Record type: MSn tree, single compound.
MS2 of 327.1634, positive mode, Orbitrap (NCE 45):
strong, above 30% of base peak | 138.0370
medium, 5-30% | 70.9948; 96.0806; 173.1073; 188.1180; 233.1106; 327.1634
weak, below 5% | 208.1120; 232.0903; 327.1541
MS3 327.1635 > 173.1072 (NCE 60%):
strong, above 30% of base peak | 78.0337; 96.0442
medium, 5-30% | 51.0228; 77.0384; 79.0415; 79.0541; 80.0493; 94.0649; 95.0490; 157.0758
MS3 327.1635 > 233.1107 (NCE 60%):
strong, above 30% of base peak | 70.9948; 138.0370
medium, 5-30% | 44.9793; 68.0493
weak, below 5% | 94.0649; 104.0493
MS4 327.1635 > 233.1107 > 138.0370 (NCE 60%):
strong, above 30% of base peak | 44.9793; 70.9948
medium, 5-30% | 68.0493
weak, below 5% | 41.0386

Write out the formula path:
C18H23N4S+ -(C7H10N2S)-> C11H13N2+
C18H23N4S+ -(C5H6N2)-> C13H17N2S+ -(C6H9N)-> C7H8NS+
Identify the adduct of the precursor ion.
[M+H]+
Give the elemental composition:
C18H22N4S
2D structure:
c1ccc(N2CC3CCN(Cc4csc(C5CC5)n4)C3C2)nc1
